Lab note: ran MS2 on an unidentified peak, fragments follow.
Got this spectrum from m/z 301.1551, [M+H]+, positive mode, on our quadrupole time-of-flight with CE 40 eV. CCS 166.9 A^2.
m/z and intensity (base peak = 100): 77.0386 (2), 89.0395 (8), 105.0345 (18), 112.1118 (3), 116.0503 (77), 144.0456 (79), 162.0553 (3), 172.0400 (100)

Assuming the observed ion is [M+H]+, M is 301.1551 - 1.0073 = 300.1478 Da.
Note: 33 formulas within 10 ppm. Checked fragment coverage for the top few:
C10H20N8OS -0.8 ppm, 73%
C17H20N2O3 +1.4 ppm, 100%
C15H19F3N2O +9.6 ppm, 73%
Fragment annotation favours C17H20N2O3, with a +1.4 ppm error and RDBE of 9.
Assign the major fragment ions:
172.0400 C10H6NO2+, loss of C7H15NO
144.0456 C9H6NO+, loss of C8H15NO2
116.0503 C8H6N+, loss of C9H15NO3
105.0345 C7H5O+, loss of C10H16N2O2
Interpreted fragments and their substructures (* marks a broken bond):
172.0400 *C(=O)c1ncoc1-c1ccccc1
144.0456 *c1ncoc1-c1ccccc1
The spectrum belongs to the C17H20N2O3 compound O=C(c1ncoc1-c1ccccc1)N1CCCCC(CO)C1.
